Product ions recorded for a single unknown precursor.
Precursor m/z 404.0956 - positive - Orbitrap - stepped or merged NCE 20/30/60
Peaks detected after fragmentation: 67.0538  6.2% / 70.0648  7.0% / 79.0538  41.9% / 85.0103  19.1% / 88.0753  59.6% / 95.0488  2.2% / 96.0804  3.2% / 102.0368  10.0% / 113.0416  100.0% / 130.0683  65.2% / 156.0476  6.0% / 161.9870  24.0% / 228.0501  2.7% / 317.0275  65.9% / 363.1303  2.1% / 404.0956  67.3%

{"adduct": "[M+H]+", "neutral_mass": "403.0888", "neutral_losses": "C4H9NO (morpholine) to 317.0275", "formula": "C17H23Cl2N3O2S", "smiles": "O=C(NCC1(N2CCOCC2)CCSCC1)Nc1ccc(Cl)c(Cl)c1"}
